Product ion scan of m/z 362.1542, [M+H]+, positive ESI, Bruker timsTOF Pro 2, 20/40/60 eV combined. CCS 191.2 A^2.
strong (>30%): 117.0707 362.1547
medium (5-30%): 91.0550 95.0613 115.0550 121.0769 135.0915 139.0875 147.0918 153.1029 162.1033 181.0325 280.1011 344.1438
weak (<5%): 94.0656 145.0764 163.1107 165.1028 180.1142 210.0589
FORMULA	C18H23N3O3S
SMILES	Cn1cc(C2CN(S(=O)(=O)c3ccc4c(c3)CCC4)CC2CO)cn1
